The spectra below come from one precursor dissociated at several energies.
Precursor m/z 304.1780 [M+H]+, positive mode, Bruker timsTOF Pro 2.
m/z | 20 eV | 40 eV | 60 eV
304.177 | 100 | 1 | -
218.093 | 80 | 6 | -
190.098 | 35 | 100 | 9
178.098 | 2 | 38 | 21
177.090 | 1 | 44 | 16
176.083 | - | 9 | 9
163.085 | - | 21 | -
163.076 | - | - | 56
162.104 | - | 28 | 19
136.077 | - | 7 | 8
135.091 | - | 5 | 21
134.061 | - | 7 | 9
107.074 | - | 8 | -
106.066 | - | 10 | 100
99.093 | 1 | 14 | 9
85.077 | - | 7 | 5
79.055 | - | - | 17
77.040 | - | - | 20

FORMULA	C15H21N5O2
SMILES	C1CN(C(=O)COc2nn(C)c3nc(C)cc(C)c23)CCN1
